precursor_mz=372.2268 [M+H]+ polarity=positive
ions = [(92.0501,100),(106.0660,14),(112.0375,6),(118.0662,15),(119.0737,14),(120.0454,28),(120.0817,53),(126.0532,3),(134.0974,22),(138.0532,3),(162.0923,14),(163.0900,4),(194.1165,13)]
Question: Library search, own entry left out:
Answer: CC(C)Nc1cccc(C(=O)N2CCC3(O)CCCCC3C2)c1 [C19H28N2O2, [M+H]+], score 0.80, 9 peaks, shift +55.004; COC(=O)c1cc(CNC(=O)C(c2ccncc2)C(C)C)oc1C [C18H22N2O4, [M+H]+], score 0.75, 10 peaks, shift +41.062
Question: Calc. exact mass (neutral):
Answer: 371.2184
Question: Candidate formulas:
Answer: C16H30ClN7O (-1.4 ppm), C14H34N3O6P (+2.7 ppm), C19H28F3N3O (+2.9 ppm), C11H30FN9O2S (-8.6 ppm); 40 CHNOPSFCl formulas within 10 ppm
Question: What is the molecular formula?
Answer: C19H28F3N3O
Question: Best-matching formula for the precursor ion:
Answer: C19H29F3N3O+
Question: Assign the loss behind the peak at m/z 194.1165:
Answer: C10H14N2O
Question: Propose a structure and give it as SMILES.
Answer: CC(C)C(C(=O)NCCC1CCN(CC(F)(F)F)CC1)c1cccnc1
Question: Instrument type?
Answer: Bruker timsTOF Pro 2
Question: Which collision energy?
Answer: 60 eV
Question: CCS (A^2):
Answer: 178.8
